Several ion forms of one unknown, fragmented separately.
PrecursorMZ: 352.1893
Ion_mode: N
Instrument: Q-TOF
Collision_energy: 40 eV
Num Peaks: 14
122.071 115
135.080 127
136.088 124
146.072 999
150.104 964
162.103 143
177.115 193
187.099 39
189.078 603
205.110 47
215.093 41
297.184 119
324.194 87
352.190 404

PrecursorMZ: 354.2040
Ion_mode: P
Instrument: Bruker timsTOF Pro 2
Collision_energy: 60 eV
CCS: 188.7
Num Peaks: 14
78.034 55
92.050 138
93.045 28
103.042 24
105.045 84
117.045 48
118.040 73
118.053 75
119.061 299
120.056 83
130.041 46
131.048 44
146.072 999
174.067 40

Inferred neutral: 353.1966 from 352.1893 as [M-H]-; 353.1967 from 354.2040 as [M+H]+
Molecular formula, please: C18H23N7O
Which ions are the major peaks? from the [M+H]+ precursor, 146.072 C8H8N3+; 120.056 C6H6N3+; 119.061 C7H7N2+; 105.045 C6H5N2+; 92.050 C6H6N+
Any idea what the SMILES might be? n1(C)ncc2c(C(=O)N3CCC(c4n[nH]c(CC)n4)CC3)cc(C)nc21
What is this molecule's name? 1-{1,6-dimethyl-1H-pyrazolo[3,4-b]pyridine-4-carbonyl}-4-(5-ethyl-1H-1,2,4-triazol-3-yl)piperidine
